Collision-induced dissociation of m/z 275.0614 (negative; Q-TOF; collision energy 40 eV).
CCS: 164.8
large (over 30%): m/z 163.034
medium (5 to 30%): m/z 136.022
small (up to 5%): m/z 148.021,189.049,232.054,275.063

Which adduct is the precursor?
[M-H]-
Neutral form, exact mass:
276.0681
Possible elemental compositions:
C12H12N4O2S (+2.1 ppm), C9H11ClF2N6 (-5.4 ppm), C9H18F2O3S2 (+7.7 ppm), C6H12ClF3N6O (-9.6 ppm); 41 CHNOPSFCl formulas within 10 ppm
Provide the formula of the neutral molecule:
C12H12N4O2S
Annotation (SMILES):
N(C(=O)C1CNC(=O)N1)c1nc2ccc(C)cc2s1
